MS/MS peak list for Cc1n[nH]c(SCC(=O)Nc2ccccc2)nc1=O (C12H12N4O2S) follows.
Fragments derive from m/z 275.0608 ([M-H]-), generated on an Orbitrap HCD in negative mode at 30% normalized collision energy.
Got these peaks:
{97.970, 22},
{117.045, 28},
{142.007, 187} "C4H4N3OS-",
{156.023, 124} "C5H6N3OS-",
{182.002, 138} "C6H4N3O2S-",
{201.078, 1000}
